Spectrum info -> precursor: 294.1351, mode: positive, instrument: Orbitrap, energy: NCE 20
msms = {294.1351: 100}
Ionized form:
[M+H]+
Exact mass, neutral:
293.1277
Which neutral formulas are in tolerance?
C8H17ClFN9 (-0.4 ppm), C16H15N5O (+0.6 ppm), C8H16F5N5O (+1.1 ppm), C13H24FNOS2 (-1.7 ppm), C16H23NS2 (+2.2 ppm); 10 CHNOPSFCl formulas within 5 ppm
What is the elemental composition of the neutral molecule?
C16H15N5O
